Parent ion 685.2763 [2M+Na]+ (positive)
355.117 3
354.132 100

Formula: C19H17N5O
Fragments: 354.132 C19H17N5NaO+
Instrument: Bruker timsTOF Pro 2
Collision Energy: 40 eV
Ccs: 258.9
